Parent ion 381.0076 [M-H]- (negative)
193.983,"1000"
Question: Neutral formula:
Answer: C17H10ClF3N2OS
Question: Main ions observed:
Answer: 193.983 C9H5ClNS-
Question: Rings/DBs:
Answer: 12
Question: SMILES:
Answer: O=C(Nc1ccccc1C(F)(F)F)c1cnc(-c2ccccc2Cl)s1
Question: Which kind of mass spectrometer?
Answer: Bruker timsTOF Pro 2
Question: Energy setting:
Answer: 40 eV
Question: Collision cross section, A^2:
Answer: 180.7
